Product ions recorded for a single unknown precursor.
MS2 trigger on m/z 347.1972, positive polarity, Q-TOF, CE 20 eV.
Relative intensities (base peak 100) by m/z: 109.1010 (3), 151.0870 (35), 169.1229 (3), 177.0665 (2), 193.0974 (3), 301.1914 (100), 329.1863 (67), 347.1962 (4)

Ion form [M+H]+; neutral M computed as 347.1972 - 1.0073 = 346.1899.
Of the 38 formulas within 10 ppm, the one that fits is C19H26N2O4 (+1.9 ppm, RDBE 8).
Identify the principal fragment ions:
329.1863 C19H25N2O3+, loss of water (H2O)
301.1914 C18H25N2O2+, loss of formic acid (or H2O + CO) (CH2O2)
169.1229 C10H17O2+, loss of C9H10N2O2
151.0870 C8H11N2O+, loss of C11H16O3
Explained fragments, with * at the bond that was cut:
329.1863 *C(=O)CC(C)(C(=O)Nc1ccc(NC(C)=O)cc1)C1CCCCC1
301.1914 *CC(C)(C(=O)Nc1ccc(NC(C)=O)cc1)C1CCCCC1
169.1229 *C(C)(CC(=O)O)C1CCCCC1
151.0870 *Nc1ccc(NC(C)=O)cc1
The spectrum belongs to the C19H26N2O4 compound CC(=O)Nc1ccc(NC(=O)C(C)(CC(=O)O)C2CCCCC2)cc1.
